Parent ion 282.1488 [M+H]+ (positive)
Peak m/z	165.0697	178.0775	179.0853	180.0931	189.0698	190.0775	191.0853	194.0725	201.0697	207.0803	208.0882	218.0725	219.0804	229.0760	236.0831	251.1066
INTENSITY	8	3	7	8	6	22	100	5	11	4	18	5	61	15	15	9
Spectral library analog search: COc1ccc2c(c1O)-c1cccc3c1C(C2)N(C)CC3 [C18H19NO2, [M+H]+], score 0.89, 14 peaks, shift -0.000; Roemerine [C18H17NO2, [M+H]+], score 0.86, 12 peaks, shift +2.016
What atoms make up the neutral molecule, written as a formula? C18H19NO2
Assign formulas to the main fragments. 236.0831 C16H12O2+, 219.0804 C16H11O+, 208.0882 C15H12O+, 191.0853 C15H11+, 190.0775 C15H10+
Mass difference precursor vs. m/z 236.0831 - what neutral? C2H8N
What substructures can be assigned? phenol; methoxy; tertiary amine; benzene ring
Molecular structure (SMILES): COc1cc2c3c(c1O)-c1ccccc1CC3N(C)CC2
Assigned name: (-)-Lirinidine
In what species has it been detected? Liriodendron tulipifera, Annona purpurea, Nelumbo nucifera and others
Instrument: Orbitrap ID-X
CE: NCE 60%
